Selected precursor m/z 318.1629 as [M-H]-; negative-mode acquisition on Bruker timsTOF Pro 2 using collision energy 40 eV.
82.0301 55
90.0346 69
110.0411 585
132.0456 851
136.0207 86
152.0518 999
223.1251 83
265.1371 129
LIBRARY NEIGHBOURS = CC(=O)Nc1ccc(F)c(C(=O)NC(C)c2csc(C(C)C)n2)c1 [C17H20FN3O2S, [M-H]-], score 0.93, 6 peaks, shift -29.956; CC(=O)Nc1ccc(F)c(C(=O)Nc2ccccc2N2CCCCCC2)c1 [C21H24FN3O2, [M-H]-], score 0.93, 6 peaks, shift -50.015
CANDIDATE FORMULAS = C12H25F4N3S (-1.1 ppm), C17H22FN3O2 (+1.8 ppm), C15H27FNO3P (-3.4 ppm), C10H19F2N9O (+6.6 ppm); 21 CHNOPSFCl formulas within 10 ppm
FORMULA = C17H22FN3O2
NAME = N-(2-cyanoethyl)-N-(2,2-dimethylpropyl)-5-acetamido-2-fluorobenzamide
SMILES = CC(=O)Nc1ccc(F)c(C(=O)N(CCC#N)CC(C)(C)C)c1
